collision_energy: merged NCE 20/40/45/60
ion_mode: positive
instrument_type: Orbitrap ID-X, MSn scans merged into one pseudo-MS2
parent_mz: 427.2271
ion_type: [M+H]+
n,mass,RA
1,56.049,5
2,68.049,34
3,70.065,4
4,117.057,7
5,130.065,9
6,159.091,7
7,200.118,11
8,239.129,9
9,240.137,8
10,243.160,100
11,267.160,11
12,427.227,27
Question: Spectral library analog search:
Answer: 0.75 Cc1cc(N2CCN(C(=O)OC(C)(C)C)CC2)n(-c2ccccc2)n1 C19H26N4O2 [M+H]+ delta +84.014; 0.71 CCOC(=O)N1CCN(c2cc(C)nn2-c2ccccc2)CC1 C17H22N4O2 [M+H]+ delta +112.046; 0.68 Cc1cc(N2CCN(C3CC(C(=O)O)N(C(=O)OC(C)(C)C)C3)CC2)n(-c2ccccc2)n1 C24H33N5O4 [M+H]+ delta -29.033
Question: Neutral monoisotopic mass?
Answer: 426.2202
Question: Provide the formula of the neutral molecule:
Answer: C22H30N6OS
Question: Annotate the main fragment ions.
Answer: 267.160 C16H19N4+; 243.160 C14H19N4+; 68.049 C4H6N+
Question: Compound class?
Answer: Organic acids and derivatives > Carboxylic acids and derivatives > Amino acids, peptides, and analogues
Question: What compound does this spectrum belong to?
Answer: Teneligliptin
Question: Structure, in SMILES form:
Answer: Cc1cc(N2CCN(C3CNC(C(=O)N4CCSC4)C3)CC2)n(-c2ccccc2)n1
